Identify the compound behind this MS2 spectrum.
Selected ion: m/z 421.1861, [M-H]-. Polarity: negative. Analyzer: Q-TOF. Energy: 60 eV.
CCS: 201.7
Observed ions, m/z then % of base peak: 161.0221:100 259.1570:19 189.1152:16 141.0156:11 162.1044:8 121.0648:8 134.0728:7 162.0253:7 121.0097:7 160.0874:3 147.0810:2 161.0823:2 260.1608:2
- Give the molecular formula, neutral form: C21H25F3N4O2
- Resolved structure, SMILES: C1CC1c1nc(C2CCCN(C(=O)C(C)(C)Oc3ccc(C(F)(F)F)cc3)C2)n[nH]1
